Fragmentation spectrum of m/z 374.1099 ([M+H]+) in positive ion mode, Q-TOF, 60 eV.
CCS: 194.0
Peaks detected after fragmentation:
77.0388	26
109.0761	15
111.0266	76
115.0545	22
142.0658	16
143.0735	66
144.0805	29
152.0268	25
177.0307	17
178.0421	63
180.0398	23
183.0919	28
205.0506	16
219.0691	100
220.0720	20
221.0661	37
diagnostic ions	77.0388 = phenyl
formula	C19H20ClN3OS
smiles	Cc1nn(-c2ccc(Cl)cc2)c(C)c1CC(=O)NCCc1cccs1
